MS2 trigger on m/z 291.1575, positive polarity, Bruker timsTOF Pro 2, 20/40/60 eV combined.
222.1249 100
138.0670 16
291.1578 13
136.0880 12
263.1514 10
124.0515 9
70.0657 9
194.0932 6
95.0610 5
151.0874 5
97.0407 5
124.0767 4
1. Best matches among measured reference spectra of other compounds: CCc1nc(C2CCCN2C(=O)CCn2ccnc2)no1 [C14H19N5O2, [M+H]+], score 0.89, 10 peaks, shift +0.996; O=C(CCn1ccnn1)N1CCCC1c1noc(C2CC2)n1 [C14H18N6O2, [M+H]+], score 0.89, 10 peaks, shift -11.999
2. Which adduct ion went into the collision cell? [M+H]+
3. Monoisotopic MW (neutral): 290.1491
4. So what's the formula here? C13H18N6O2
5. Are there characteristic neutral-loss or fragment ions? 70.0657 = pyrrolinium (proline/pyrrolidine immonium)
6. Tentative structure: n1ccn(CCC(=O)N2CCCC2c2noc(CC)n2)n1
